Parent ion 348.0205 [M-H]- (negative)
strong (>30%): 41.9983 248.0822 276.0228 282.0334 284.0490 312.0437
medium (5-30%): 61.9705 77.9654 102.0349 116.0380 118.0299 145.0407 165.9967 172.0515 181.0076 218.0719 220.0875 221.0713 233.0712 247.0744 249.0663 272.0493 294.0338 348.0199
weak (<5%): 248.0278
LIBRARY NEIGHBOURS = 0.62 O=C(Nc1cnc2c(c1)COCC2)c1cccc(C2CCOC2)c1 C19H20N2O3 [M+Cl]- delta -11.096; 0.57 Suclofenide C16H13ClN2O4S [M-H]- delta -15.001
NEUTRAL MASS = 349.0288
FORMULA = C15H12ClN3O3S
PRECURSOR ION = C15H11ClN3O3S-
FRAGMENTS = 312.0437 C15H10N3O3S-; 282.0334 C14H8N3O2S-; 248.0822 C15H10N3O-
NEUTRAL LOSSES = ClH (hydrogen chloride) to 312.0437
SMILES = O=C(CCl)Nc1cccc(NC2=NS(=O)(=O)c3ccccc32)c1
INSTRUMENT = Orbitrap ID-X
COLLISION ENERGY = NCE 45
